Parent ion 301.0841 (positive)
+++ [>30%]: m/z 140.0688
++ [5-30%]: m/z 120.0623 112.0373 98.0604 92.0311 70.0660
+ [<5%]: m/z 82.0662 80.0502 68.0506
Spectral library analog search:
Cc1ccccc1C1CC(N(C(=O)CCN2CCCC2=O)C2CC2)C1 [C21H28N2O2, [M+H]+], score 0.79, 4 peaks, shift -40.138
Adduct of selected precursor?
[M+H]+
Candidate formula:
C10H15F3N2O3S
Best-matching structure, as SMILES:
CN1CCC(C(=O)N(CC(F)(F)F)C2CC2)S1(=O)=O
MS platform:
Bruker timsTOF Pro 2
Collision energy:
40 eV
Collision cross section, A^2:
156.3
